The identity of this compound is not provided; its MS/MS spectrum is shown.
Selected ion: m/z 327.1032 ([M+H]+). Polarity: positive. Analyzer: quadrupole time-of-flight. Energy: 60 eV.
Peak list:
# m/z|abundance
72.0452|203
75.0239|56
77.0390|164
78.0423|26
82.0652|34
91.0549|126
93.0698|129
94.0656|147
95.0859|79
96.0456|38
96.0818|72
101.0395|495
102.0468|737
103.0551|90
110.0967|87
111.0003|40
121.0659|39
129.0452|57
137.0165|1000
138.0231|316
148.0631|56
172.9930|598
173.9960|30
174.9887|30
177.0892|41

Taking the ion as [M+H]+, the neutral mass is 327.1032 - 1.0073 = 326.0959 Da.
Of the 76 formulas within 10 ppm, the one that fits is C16H20Cl2N2O (+2.0 ppm, RDBE 7).
Product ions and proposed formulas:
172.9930 C8H7Cl2+, loss of C8H14N2O
137.0165 C8H6Cl+, loss of C8H15ClN2O
102.0468 C8H6+, loss of C8H15Cl2N2O
101.0395 C8H5+, loss of C8H16Cl2N2O
94.0656 C6H8N+, loss of C10H13Cl2NO
93.0698 C7H9+, loss of C9H12Cl2N2O
91.0549 C7H7+, loss of C9H14Cl2N2O; benzyl/tropylium
77.0390 C6H5+, loss of C10H16Cl2N2O; phenyl
72.0452 C3H6NO+, loss of C13H15Cl2N
Putative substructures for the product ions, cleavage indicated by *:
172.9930 *C(C)c1cccc(Cl)c1Cl
94.0656 *C1CCC(C(*)N)C1
93.0698 *C1C2CCC(C2)C1*
91.0549 *C1C2CCC(C2)C1*
We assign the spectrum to 3-amino-N-[1-(2,3-dichlorophenyl)ethyl]bicyclo[2.2.1]heptane-2-carboxamide, formula C16H20Cl2N2O, SMILES CC(NC(=O)C1C2CCC(C2)C1N)c1cccc(Cl)c1Cl.
